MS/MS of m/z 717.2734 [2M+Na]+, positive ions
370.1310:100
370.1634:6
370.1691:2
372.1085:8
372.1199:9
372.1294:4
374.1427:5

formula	C16H21N5O2S
fragments	370.1310 C16H21N5NaO2S+
instrument	Bruker timsTOF Pro 2
collision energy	60 eV
ccs	258.5
